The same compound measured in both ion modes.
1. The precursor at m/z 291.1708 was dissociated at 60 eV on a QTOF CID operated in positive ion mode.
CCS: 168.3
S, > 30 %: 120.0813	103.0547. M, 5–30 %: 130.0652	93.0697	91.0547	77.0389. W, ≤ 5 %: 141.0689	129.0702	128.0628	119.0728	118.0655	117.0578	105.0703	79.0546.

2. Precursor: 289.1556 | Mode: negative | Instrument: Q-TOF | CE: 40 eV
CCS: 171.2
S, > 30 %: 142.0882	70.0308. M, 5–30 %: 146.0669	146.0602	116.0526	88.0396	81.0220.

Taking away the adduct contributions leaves 290.1635 from 291.1708 as [M+H]+, 290.1629 from 289.1556 as [M-H]-.
Question: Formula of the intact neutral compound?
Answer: C16H22N2O3
Question: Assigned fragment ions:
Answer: from the [M+H]+ precursor, 120.0813 C8H10N+, 103.0547 C8H7+, 93.0697 C7H9+, 91.0547 C7H7+, 77.0389 C6H5+
Question: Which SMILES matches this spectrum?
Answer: CC(OCC1CC1)C(=O)NC(Cc1ccccc1)C(N)=O
Question: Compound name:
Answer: 2-[2-(cyclopropylmethoxy)propanamido]-3-phenylpropanamide
